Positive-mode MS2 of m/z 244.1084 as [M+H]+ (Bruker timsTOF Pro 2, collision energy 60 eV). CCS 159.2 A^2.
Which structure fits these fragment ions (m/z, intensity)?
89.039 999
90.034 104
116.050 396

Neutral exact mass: 243.1008
Elemental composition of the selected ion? C13H14N3O2+
Assign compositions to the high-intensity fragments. 116.050 C8H6N+; 89.039 C7H5+
What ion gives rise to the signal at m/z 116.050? C8H6N+
Determine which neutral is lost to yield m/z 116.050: C5H8N2O2
Which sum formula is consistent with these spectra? C13H13N3O2
Q: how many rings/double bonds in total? 9
Groups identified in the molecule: nitrile; benzene ring
Top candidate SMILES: CC(C)c1noc(=O)n1Cc1cccc(C#N)c1
What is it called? 3-{[5-oxo-3-(propan-2-yl)-4,5-dihydro-1,2,4-oxadiazol-4-yl]methyl}benzonitrile
